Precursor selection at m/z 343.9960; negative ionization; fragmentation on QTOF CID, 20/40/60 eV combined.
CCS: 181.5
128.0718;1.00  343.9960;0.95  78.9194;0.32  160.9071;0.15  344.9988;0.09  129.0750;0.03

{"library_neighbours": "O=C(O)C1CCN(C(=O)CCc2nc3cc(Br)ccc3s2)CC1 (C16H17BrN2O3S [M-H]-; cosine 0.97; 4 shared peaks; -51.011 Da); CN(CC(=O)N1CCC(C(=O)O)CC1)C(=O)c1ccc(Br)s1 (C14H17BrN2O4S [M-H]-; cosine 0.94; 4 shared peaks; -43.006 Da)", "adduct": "[M-H]-", "neutral_mass": "345.0034", "formula": "C13H16BrNO3S", "smiles": "O=C(O)C1CCN(C(=O)CCc2cc(Br)cs2)CC1", "name": "1-[3-(4-bromothiophen-2-yl)propanoyl]piperidine-4-carboxylic acid"}
